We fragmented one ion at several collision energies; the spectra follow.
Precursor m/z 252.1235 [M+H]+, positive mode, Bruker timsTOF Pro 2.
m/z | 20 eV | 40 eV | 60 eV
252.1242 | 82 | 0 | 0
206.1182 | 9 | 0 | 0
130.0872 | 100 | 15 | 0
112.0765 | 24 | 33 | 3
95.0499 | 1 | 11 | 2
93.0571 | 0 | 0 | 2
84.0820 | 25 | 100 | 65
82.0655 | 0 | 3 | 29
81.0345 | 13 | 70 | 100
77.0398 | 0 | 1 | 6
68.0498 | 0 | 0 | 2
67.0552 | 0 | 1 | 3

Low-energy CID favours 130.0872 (C6H12NO2+), whereas high-energy CID favours 81.0345 (C5H5O+).
1. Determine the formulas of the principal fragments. 130.0872 C6H12NO2+, 112.0765 C6H10NO+, 95.0499 C6H7O+, 84.0820 C5H10N+, 82.0655 C5H8N+, 81.0345 C5H5O+
2. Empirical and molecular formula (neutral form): C13H17NO4
3. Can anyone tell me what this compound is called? 1-[3-(furan-2-yl)propanoyl]-3-methylpyrrolidine-3-carboxylic acid
4. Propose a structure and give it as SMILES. CC1(C(=O)O)CCN(C(=O)CCc2ccco2)C1
